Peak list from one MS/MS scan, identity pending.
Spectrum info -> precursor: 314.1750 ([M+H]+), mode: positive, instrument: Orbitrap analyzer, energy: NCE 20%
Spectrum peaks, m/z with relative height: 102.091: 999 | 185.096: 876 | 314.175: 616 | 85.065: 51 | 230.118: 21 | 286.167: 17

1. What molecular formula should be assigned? C19H23NO3
2. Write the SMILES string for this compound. COc1ccc2cc(C(C)C(=O)NCC3CCCO3)ccc2c1
